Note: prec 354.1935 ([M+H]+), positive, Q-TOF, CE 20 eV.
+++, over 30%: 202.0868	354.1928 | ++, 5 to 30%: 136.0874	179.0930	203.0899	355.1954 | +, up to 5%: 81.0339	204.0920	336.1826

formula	C19H23N5O2
smiles	Cc1cc(C(=O)NCCc2nnc3n2CCC3)c(C)n1Cc1ccco1
